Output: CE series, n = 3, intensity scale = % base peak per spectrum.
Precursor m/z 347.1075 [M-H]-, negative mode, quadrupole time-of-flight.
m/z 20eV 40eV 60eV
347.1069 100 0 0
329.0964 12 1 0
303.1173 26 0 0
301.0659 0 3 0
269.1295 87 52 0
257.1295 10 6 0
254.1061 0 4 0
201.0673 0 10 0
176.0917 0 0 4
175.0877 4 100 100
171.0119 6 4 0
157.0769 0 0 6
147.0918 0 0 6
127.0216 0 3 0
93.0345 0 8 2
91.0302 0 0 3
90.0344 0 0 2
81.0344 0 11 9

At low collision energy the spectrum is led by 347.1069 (C17H19N2O4S-); at high energy, 175.0877 (C10H11N2O-) takes over.
1. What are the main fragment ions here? 329.0964 C17H17N2O3S-, 303.1173 C16H19N2O2S-, 269.1295 C16H17N2O2-, 175.0877 C10H11N2O-, 81.0344 C5H5O-
2. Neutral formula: C17H20N2O4S
3. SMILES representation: O=C(CC1(C(=O)O)CCSC1)Nc1cccc(N2CCCC2=O)c1
